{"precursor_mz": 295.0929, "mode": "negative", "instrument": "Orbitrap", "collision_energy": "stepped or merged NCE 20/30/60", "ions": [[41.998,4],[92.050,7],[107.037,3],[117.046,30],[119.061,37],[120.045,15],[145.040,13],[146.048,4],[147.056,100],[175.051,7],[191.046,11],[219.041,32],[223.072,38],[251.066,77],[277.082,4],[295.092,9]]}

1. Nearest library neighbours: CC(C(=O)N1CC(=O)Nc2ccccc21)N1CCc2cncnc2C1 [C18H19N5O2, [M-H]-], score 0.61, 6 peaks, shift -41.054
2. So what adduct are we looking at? [M-H]-
3. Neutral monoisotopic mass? 296.1008
4. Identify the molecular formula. C13H16N2O6
5. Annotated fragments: 251.066 C11H11N2O5-, 223.072 C10H11N2O4-, 219.041 C10H7N2O4-, 147.056 C8H7N2O-, 145.040 C8H5N2O-, 120.045 C7H6NO-, 119.061 C7H7N2-, 117.046 C7H5N2-
6. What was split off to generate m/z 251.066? C2H4O
7. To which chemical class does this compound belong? Benzene and substituted derivatives / Benzoic acids and derivatives
8. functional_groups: ester; amide; phenol; alcohol; methoxy; benzene ring
9. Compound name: N--Formylantimycic acid methyl ester
10. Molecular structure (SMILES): COC(=O)C(NC(=O)c1cccc(NC=O)c1O)C(C)O
